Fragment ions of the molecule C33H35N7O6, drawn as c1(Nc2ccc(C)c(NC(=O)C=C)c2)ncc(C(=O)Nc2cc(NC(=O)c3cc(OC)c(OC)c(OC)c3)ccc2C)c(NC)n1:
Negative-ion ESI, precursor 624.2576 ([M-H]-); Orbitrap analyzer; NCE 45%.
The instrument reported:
mz,intensity,formula
200.0825,100,
311.0665,54,
326.0903,41,
341.1133,40,C18H17N2O5-
282.1353,35,
308.1144,28,
285.0876,13,
146.0720,12,
325.0829,11,C17H13N2O5-
456.1804,9,
173.0718,9,C10H9N2O-
594.2108,9,C31H28N7O6-
228.1249,9,C12H14N5-
122.0356,8,
402.1669,7,
551.2051,7,C30H27N6O5-
